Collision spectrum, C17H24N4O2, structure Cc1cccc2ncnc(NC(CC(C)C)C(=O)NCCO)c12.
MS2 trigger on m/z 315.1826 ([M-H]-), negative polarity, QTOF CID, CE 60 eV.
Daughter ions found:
idx	Product m/z	Rel. Int.	annotation
1	116.051	15
2	131.061	100	C8H7N2-
3	143.059	10
4	143.063	5	C9H7N2-
5	145.077	4	C9H9N2-
6	156.056	36	C9H6N3-
7	158.073	33	C9H8N3-
8	168.057	23	C10H6N3-
9	171.057	7
10	198.067	3	C11H8N3O-
11	228.151	2	C14H18N3-
